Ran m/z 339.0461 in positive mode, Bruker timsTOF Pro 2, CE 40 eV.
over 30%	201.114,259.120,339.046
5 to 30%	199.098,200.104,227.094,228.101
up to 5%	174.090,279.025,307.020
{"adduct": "[M+H]+", "formula": "C13H15BrN4O2", "smiles": "COC(=O)C1CCc2nnc(-c3cc(Br)cn3C)n2C1"}
